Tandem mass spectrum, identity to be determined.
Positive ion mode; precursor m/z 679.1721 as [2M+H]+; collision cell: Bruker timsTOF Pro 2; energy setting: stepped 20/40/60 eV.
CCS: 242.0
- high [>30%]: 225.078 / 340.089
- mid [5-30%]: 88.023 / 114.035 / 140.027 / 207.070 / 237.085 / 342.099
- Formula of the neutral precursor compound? C15H18ClN3O2S
- Any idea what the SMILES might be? CN(C(=O)C1CSCN1)C1CCN(c2ccccc2Cl)C1=O
